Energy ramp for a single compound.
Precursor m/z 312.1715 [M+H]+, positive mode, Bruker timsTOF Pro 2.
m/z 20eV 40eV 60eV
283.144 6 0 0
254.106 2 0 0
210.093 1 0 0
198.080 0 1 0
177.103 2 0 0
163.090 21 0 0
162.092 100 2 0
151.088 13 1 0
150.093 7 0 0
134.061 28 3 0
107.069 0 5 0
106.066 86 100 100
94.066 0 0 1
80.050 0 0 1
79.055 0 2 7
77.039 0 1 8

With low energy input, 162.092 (C10H12NO+) is the prominent product ion; with high energy input, 106.066 (C7H8N+) is.
1. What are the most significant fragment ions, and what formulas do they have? 162.092 C10H12NO+, 151.088 C8H11N2O+, 134.061 C8H8NO+, 106.066 C7H8N+
2. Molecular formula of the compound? C18H21N3O2
3. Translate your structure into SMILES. CCNC(=O)c1ccc(CNC(=O)c2[nH]ccc2C2CC2)cc1
